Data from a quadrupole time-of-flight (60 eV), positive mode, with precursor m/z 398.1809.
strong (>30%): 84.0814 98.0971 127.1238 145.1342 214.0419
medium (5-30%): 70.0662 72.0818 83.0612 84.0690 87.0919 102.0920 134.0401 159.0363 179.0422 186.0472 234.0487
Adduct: [M+H]+
Formula: C18H22F3N5O2
Fragments: 145.1342 C7H17N2O+; 127.1238 C7H15N2+; 98.0971 C6H12N+; 84.0814 C5H10N+; 84.0690 C4H8N2+
Smiles: CC(O)CN1CCN(C(=O)Nc2cnn(-c3ccccc3)c2C(F)(F)F)CC1
